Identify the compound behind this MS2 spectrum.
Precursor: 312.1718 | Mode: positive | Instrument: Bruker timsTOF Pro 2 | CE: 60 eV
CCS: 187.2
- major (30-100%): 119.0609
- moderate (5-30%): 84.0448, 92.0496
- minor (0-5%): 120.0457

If [M+H]+ is correct, the neutral compound is 312.1718 - 1.0073 = 311.1645 Da.
With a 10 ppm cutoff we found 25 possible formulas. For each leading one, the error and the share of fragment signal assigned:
C15H22FN3O3 0.0 ppm, 100%
C11H21N9S +1.5 ppm, 100%
C16H26NO3P -1.6 ppm, 100%
C18H21N3O2 +3.7 ppm, 100%
C13H22ClN7 +6.4 ppm, 100%
Fragment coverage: C18H21N3O2 equals C11H21N9S. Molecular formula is C18H21N3O2 (+3.7 ppm, RDBE 10).
Interpretation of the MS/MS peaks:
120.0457 C7H6NO+, loss of C11H16N2O
92.0496 C6H6N+, loss of C12H16N2O2
84.0448 C4H6NO+, loss of C14H16N2O
Everything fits 2-cyclopentyl-N-[4-(4-methyl-6-oxo-1,6-dihydropyrimidin-2-yl)phenyl]acetamide, C18H21N3O2, SMILES Cc1cc(=O)[nH]c(-c2ccc(NC(=O)CC3CCCC3)cc2)n1.
Similar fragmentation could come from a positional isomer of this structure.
